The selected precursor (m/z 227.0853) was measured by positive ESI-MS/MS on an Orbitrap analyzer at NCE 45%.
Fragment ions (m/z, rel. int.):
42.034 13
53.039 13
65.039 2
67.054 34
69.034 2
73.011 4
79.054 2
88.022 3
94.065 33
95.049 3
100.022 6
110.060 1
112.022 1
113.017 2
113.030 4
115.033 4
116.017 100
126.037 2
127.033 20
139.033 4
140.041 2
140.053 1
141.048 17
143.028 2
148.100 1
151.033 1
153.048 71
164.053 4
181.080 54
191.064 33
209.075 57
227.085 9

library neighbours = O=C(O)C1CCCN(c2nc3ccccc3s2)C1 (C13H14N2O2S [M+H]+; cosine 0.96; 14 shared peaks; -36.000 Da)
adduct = [M+H]+
candidate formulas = C10H11F5 (-0.3 ppm), C8H8F2N6 (+0.8 ppm), C18H10 (-1.0 ppm), C10H14N2O2S (+1.9 ppm), C8H16FO4P (+4.4 ppm); 8 CHNOPSFCl formulas within 5 ppm
formula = C10H14N2O2S
fragments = 209.075 C10H13N2OS+, 181.080 C9H13N2S+, 153.048 C7H9N2S+
smiles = Cc1csc(N2CCCC(C(=O)O)C2)n1
